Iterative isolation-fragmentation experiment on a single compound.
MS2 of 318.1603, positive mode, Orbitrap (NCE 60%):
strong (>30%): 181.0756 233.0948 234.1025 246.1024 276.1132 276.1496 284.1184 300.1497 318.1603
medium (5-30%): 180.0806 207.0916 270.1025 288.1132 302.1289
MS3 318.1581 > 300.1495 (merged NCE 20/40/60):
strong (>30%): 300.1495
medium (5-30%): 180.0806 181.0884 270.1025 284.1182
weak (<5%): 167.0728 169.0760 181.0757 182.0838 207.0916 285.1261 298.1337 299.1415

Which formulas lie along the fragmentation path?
C20H20N3O+ -(H2O)-> C20H18N3+
ADDUCT	[M+H]+
FORMULA	C20H19N3O
SMILES	CC1(C)CC(=O)c2c(nn(-c3ccccc3)c2-c2cccnc2)C1
